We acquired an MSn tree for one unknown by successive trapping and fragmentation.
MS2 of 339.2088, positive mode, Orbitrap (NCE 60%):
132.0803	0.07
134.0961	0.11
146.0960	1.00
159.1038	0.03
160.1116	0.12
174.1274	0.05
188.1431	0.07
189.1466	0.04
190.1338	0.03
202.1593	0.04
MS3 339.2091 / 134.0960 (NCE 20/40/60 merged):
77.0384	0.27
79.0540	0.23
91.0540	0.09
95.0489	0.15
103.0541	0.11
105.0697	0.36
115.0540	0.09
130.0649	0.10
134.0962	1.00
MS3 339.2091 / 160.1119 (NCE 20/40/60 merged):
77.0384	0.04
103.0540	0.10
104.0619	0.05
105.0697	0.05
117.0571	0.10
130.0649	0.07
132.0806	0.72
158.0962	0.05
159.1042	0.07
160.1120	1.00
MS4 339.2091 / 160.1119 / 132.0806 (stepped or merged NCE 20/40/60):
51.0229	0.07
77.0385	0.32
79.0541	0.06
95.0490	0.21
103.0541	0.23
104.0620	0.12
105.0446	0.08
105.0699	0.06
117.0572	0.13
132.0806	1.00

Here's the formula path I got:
C18H31N2O2S+, minus C9H19NO2S gives C9H12N+
C18H31N2O2S+, minus C7H17NO2S gives C11H14N+, minus C2H4 gives C9H10N+
What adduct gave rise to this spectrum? [M+H]+
Formula: C18H30N2O2S
What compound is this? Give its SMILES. CCCN1CCCc2cc(CCNS(=O)(=O)CC(C)C)ccc21
